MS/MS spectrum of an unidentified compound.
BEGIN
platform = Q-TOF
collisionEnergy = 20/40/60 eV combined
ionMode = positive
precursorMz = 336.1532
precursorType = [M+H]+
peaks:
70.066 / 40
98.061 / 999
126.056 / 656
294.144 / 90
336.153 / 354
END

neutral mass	335.1457
fragments	294.144 C12H19F3N3O2+, 98.061 C5H8NO+, 70.066 C4H8N+
formula	C14H20F3N3O3
groups	amide; lactam; piperidine; trifluoromethyl
name	N-{1-[2-(2-oxopyrrolidin-1-yl)acetyl]-6-(trifluoromethyl)piperidin-3-yl}acetamide
smiles	CC(=O)NC1CCC(C(F)(F)F)N(C(=O)CN2CCCC2=O)C1
